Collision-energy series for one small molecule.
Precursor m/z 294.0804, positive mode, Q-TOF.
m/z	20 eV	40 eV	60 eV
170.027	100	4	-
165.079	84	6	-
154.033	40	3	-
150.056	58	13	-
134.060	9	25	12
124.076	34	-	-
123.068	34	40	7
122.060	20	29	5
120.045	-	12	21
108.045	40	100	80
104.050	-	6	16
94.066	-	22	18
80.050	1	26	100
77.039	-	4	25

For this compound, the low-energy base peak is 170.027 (C7H8NO2S+) and the high-energy base peak is 80.050 (C5H6N+).
Question: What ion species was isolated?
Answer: [M+H]+
Question: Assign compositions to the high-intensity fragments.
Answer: 170.027 C7H8NO2S+; 165.079 C9H11NO2+; 154.033 C7H8NOS+; 150.056 C8H8NO2+; 134.060 C8H8NO+; 124.076 C7H10NO+; 123.068 C7H9NO+; 122.060 C7H8NO+
Question: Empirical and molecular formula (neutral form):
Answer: C14H15NO4S
Question: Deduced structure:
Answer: COc1ccccc1NC(=O)CS(=O)c1ccoc1C
Question: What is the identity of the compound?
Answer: N-(2-methoxyphenyl)-2-[(2-methylfuran-3-yl)sulfinyl]acetamide
